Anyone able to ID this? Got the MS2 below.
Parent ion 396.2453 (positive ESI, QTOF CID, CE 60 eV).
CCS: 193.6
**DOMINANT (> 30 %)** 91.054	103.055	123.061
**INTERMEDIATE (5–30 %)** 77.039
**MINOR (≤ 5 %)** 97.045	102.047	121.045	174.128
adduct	[M+H]+
precursor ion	C24H31FN3O+
formula	C24H30FN3O
name	3-(1-benzylpiperidin-4-yl)-1-cyclopropyl-1-[1-(2-fluorophenyl)ethyl]urea
smiles	CC(c1ccccc1F)N(C(=O)NC1CCN(Cc2ccccc2)CC1)C1CC1
